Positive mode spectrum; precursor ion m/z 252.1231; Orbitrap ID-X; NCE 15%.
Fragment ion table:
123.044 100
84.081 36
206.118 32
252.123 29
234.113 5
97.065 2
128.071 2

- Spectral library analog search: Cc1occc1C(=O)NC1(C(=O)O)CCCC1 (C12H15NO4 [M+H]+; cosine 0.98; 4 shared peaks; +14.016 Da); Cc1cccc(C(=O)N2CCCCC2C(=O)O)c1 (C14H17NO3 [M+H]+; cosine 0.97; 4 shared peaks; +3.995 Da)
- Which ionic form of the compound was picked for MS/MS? [M+H]+
- Candidate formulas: C13H17NO4 (+0.3 ppm), C11H19F2NOS (+1.1 ppm), C8H18ClN5O2 (+3.7 ppm), C10H18FNO5 (-4.3 ppm), C7H18N5O3P (+4.4 ppm)
- Candidate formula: C13H17NO4
- Are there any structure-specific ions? 84.081 = tetrahydropyridinium (piperidine type)
- What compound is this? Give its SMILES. Cc1cc(C)c(C(=O)N2CCCCC2C(=O)O)o1
